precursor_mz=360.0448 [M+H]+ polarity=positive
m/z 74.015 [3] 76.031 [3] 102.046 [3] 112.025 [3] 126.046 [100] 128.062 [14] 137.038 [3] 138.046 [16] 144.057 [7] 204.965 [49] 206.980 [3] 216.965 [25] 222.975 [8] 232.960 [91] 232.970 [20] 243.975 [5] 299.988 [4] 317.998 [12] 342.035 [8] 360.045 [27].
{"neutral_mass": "359.0382", "formula": "C15H14BrN5O", "fragments": "232.960 C11H6BrO+; 216.965 C11H6Br+; 204.965 C10H6Br+; 138.046 C11H6+; 126.046 C10H6+", "smiles": "CCCn1nnc(NC(=O)c2cccc3c(Br)cccc23)n1", "name": "5-bromo-N-(2-propyl-2H-tetraazol-5-yl)-1-naphthamide", "instrument": "Orbitrap ID-X, MSn scans merged into one pseudo-MS2", "collision_energy": "merged NCE 20/30/40/60"}
